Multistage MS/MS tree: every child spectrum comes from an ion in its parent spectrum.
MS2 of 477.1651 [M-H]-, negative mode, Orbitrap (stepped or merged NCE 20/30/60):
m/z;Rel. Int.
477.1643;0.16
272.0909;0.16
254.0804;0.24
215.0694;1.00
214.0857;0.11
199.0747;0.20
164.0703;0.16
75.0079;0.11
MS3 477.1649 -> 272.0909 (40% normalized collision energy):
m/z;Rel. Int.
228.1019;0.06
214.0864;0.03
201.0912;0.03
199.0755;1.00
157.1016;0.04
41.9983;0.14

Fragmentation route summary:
C26H25N2O7- -(C11H11NO3)-> C15H14NO4-
Formula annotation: C26H26N2O7
Which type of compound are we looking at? Carboxylic acids and derivatives
Report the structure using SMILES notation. O=C(COc1ccc2c3c(c(=O)oc2c1)CCCC3)NCC(=O)NC(Cc1ccccc1)C(=O)O
What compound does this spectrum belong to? EiM07-17378
